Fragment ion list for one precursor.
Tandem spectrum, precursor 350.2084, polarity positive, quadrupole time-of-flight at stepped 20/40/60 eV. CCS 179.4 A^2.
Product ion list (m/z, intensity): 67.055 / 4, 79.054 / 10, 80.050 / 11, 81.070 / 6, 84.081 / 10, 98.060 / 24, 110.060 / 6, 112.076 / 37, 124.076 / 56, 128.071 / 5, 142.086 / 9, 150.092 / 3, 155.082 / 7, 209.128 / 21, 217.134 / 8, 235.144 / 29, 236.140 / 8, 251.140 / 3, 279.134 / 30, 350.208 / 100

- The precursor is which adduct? [M+H]+
- Loss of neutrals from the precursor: C4H9N (pyrrolidine) to 279.134
- What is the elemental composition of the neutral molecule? C18H27N3O4
- Can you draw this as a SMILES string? O=C(O)C1CC2CCC1N2C(=O)C1CCN(C(=O)N2CCCC2)CC1
